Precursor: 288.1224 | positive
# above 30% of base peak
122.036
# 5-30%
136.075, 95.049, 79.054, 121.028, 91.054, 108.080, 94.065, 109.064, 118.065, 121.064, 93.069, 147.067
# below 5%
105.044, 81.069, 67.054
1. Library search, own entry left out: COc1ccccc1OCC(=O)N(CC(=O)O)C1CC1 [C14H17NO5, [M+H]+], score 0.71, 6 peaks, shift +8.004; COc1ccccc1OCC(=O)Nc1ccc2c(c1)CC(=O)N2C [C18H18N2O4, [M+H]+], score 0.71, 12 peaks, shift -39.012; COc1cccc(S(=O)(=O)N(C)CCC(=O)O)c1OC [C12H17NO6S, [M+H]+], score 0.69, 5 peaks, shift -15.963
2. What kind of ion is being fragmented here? [M+H-H2O]+
3. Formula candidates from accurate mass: C11H20ClN5O3 (+0.7 ppm), C10H20N5O4P (+1.3 ppm), C9H22ClF2N5S (+1.4 ppm), C16H19NO5 (-2.1 ppm), C7H18F3N7OS (+3.7 ppm); 14 CHNOPSFCl formulas within 5 ppm
4. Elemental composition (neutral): C16H19NO5
5. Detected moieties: amide; alcohol; methoxy; benzene ring; furan
6. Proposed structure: COc1ccccc1OCC(=O)NCC(C)(O)c1ccco1
7. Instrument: Orbitrap ID-X
8. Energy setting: NCE 60%
